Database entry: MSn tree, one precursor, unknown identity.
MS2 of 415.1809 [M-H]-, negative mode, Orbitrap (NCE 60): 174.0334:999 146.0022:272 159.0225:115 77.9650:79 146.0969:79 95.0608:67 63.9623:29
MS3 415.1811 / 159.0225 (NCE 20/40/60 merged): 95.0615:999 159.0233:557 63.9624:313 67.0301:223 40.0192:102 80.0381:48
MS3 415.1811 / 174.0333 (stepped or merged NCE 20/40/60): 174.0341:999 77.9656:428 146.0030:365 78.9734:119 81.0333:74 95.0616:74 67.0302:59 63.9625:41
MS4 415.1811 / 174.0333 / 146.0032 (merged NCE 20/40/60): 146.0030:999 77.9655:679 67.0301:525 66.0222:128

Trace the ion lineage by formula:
C21H27N4O3S-, minus C16H20N2O gives C5H7N2O2S-
C21H27N4O3S-, minus C16H19NO gives C5H8N3O2S-, minus C2H4 gives C3H4N3O2S-
Q: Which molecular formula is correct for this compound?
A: C21H28N4O3S
Q: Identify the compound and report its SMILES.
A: CCn1cnc(S(=O)(=O)N2CCC(C(=O)Nc3cccc4c3CCCC4)CC2)c1
